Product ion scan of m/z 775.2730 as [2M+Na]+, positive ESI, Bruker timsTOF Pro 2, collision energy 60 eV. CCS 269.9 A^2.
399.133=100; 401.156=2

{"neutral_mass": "376.1423", "formula": "C22H20N2O4"}
